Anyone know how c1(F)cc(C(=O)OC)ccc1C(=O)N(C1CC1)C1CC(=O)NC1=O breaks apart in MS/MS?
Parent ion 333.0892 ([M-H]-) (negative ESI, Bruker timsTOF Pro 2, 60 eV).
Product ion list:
75.024/0.10[C6H3-]  89.039/0.03[C7H5-]  91.018/0.06[C6H3O-]  108.046/0.04[C6H6NO-]  133.030/1.00[C8H5O2-]  144.047/0.04  151.051/0.04[C7H7N2O2-]  153.036/0.43[C8H6FO2-]  180.052/0.05[C8H8N2O3-]  183.069/0.02
